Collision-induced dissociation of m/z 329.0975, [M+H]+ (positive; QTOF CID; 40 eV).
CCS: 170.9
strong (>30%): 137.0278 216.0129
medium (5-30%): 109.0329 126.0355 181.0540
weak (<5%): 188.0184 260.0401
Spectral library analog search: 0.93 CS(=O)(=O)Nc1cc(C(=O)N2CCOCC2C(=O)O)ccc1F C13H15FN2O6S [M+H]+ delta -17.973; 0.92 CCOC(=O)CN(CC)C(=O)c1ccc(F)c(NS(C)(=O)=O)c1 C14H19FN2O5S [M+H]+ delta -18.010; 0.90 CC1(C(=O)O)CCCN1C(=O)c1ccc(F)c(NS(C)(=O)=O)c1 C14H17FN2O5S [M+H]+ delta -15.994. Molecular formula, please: C14H17FN2O4S. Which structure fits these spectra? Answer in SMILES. CS(=O)(=O)Nc1cc(C(=O)N2CCOCC23CC3)ccc1F.
